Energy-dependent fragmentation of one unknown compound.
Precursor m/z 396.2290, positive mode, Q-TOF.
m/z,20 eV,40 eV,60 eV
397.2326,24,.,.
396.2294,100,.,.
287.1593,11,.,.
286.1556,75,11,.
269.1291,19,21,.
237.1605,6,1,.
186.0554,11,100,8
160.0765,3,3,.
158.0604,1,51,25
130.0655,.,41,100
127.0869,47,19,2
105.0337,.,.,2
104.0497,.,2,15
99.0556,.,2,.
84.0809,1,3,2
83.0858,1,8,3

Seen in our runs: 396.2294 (C23H30N3O3+) tops the low-energy scan, 130.0655 (C9H8N+) tops the high-energy scan.
Adduct	[M+H]+
Formula	C23H29N3O3
Smiles	Cc1nc(-c2ccccc2)oc1C(=O)N1CCC(NC(=O)CC2CCCC2)CC1
